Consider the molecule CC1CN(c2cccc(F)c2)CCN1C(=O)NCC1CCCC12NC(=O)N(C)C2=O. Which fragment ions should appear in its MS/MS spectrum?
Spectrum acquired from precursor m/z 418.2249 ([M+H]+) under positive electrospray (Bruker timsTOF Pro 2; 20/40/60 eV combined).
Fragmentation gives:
Dominant (>30%): m/z 195.130
Intermediate (5-30%): m/z 152.087 221.109 138.072 178.102
Minor (<5%): m/z 418.225 165.083 136.056 150.072 151.079 124.056
Collision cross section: 193.7
